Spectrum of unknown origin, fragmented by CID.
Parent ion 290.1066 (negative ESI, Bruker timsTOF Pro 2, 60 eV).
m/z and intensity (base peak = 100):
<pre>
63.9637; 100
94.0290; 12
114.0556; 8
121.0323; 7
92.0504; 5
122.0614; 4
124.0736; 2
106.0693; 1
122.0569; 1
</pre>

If [M-H]- is correct, the neutral compound is 290.1066 + 1.0073 = 291.1139 Da.
Accurate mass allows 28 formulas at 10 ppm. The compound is C12H21NO5S (-0.6 ppm, 3 rings plus double bonds).
Assign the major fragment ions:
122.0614 C7H8NO-, loss of C5H12O4S
121.0323 C4H9O2S-, loss of C8H11NO3
114.0556 C5H8NO2-, loss of C7H12O3S
94.0290 C5H4NO-, loss of C7H16O4S
92.0504 C6H6N-, loss of C6H14O5S
63.9637 O2S-, loss of C12H20NO3
Observed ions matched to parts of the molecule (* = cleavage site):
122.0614 *CCC(=O)N1CCCC1*
121.0323 *S(=O)(=O)CC(C)C
114.0556 *N1CCCC1C(=O)O
ID: CC(C)CS(=O)(=O)CCC(=O)N1CCCC1C(=O)O  FORMULA: C12H21NO5S
